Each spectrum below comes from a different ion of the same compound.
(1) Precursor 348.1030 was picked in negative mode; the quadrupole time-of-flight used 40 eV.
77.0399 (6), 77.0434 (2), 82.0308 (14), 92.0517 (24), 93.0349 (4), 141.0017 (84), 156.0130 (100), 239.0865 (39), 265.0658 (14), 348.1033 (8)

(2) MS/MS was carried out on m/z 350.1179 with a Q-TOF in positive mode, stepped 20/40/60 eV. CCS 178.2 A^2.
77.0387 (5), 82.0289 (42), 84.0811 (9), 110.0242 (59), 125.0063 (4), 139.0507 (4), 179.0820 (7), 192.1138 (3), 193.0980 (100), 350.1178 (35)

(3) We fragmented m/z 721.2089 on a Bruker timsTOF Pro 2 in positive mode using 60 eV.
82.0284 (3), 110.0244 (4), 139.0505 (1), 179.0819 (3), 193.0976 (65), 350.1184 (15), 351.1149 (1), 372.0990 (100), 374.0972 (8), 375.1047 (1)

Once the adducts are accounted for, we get 349.1103 from 348.1030 as [M-H]-; 349.1106 from 350.1179 as [M+H]+; 349.1098 from 721.2089 as [2M+Na]+.
Neutral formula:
C16H19N3O4S
Fragment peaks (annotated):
from the [2M+Na]+ precursor, 372.0990 C16H19N3NaO4S+; 193.0976 C10H13N2O2+; 179.0819 C9H11N2O2+; 110.0244 C5H4NO2+
Enter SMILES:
O=S(=O)(NC1CCCN(C(=O)c2cc(C)no2)C1)c1ccccc1
